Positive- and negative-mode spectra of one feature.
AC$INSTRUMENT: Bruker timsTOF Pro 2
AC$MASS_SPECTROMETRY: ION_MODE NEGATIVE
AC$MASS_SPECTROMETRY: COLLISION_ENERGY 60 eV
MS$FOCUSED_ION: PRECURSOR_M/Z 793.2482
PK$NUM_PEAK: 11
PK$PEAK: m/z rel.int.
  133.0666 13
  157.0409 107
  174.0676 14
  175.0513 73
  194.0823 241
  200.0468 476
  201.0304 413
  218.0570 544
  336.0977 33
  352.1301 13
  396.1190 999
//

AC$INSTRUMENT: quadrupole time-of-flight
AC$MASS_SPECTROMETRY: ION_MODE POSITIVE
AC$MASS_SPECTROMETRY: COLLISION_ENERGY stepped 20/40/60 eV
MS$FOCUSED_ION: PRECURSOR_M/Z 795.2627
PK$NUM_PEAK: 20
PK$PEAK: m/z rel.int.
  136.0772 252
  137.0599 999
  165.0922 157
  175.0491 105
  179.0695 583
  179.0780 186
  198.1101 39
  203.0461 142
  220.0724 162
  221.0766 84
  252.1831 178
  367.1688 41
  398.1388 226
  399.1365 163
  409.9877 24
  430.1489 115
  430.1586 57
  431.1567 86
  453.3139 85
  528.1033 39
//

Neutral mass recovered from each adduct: 397.1277 from 793.2482 as [2M-H]-; 397.1277 from 795.2627 as [2M+H]+.
formula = C20H19N3O6
fragments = from the [2M-H]- precursor, 396.1190 C20H18N3O6-; 218.0570 C10H8N3O3-; 201.0304 C10H5N2O3-; 200.0468 C10H6N3O2-; 194.0823 C10H12NO3-
smiles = COc1ccc(C(CC(=O)O)NC(=O)Cn2c(=O)[nH]c3ccccc3c2=O)cc1
